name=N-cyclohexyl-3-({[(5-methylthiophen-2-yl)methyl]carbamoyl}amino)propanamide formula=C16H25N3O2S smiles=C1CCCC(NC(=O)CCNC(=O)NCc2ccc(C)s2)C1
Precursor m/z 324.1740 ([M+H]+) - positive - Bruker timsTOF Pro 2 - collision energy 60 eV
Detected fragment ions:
[67.054, 0.05] [C5H7+] [72.044, 0.03] [C3H6NO+] [77.039, 0.16] [78.046, 0.13] [83.086, 0.05] [C6H11+]
[85.011, 0.02] [C4H5S+] [111.027, 1.00] [C6H7S+] [113.022, 0.05]
Collision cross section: 185.8
